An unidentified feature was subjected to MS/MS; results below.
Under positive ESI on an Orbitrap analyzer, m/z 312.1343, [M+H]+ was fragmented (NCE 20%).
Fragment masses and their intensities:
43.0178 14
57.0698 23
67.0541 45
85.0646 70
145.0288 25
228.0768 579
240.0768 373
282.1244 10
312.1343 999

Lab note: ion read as [M+H]+, so M = 312.1343 - 1.0073 = 311.1270 Da.
Of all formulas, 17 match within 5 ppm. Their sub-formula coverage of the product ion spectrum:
C17H17N3O3 +0.1 ppm, 100%
C8H19FN7O3P -0.3 ppm, 100%
C10H17N9OS -2.1 ppm, 100%
C11H23Cl2N5O -3.0 ppm, 100%
Coverage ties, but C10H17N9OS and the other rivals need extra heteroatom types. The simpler C17H17N3O3 is right (+0.1 ppm; RDBE 11).
With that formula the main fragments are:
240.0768 C13H10N3O2+, loss of C4H8O
228.0768 C12H10N3O2+, loss of C5H8O
85.0646 C5H9O+, loss of C12H9N3O2
67.0541 C5H7+, loss of C12H11N3O3
This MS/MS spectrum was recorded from O=C(Nc1cnn(C2CCOCC2)c1)c1cc2ccccc2o1, which has the formula C17H17N3O3.
